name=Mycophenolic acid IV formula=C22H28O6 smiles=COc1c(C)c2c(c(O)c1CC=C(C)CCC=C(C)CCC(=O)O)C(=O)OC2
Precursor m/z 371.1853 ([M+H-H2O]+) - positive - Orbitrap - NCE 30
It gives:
159.1167(5) "C12H15+"
165.1275(6) "C11H17O+"
177.1274(15) "C12H17O+"
195.0652(3) "C10H11O4+"
207.0652(100) "C11H11O4+"
247.0969(6) "C14H15O4+"
353.1746(4) "C22H25O4+"
371.1855(6) "C22H27O5+"
